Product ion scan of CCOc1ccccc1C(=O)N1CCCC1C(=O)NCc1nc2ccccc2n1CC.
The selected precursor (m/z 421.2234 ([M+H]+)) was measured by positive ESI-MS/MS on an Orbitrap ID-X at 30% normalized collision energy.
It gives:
[149.059 <100> 218.118 <21> 246.113 <9> 121.064 <8> 159.091 <6> 421.224 <4> 403.214 <3> 239.118 <3> 256.145 <2>]
